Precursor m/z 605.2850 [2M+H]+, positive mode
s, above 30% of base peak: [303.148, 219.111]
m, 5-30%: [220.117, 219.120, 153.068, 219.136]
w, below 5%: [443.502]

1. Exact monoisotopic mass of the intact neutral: 302.1379
2. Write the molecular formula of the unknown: C15H18N4O3
3. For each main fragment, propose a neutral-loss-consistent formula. 153.068 C7H9N2O2+
4. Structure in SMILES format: c1(C(=O)NC2CCCC2Oc2cn[nH]c2)ocnc1C1CC1
5. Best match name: 4-cyclopropyl-N-[(1S,2R)-2-(1H-pyrazol-4-yloxy)cyclopentyl]-1,3-oxazole-5-carboxamide
6. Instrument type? Bruker timsTOF Pro 2
7. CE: 40 eV
8. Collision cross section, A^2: 235.7
